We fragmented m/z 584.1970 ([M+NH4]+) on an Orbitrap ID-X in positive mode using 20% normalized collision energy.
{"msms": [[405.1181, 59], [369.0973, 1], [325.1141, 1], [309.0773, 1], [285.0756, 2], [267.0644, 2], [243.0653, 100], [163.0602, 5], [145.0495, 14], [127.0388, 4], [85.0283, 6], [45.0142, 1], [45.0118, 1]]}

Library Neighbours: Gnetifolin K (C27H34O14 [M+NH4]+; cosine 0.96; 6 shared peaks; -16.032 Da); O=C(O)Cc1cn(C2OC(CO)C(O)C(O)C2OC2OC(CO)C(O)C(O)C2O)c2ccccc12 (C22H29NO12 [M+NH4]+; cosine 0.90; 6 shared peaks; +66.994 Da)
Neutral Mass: 566.1636
Candidate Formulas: C26H30O14 (-0.7 ppm), C19H33Cl2N10O2PS (+1.5 ppm), C17H35ClF3N2O11P (+2.2 ppm); 365 CHNOPSFCl formulas within 5 ppm
Formula: C26H30O14
Fragments: 405.1181 C20H21O9+; 243.0653 C14H11O4+; 163.0602 C6H11O5+; 145.0495 C6H9O4+; 85.0283 C4H5O2+
Class: Phenylpropanoids and polyketides > 2-arylbenzofuran flavonoids
Np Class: Shikimates and Phenylpropanoids > Isoflavonoids > 2-arylbenzofurans
Name: Mulberroside F
Smiles: OCC1OC(Oc2cc(O)cc(-c3cc4ccc(OC5OC(CO)C(O)C(O)C5O)cc4o3)c2)C(O)C(O)C1O
Main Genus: Morus
